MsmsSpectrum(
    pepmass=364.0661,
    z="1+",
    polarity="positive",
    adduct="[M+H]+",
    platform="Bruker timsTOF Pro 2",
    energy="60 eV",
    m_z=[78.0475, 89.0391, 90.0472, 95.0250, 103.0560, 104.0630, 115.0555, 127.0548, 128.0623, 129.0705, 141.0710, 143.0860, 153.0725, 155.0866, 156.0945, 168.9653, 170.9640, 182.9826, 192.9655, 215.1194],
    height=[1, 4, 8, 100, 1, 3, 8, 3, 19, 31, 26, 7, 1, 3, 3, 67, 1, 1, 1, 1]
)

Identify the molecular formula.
C16H18BrN3O2
Resolved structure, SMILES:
O=C(NCC1(c2cccc(Br)c2)CCOCC1)c1cc[nH]n1
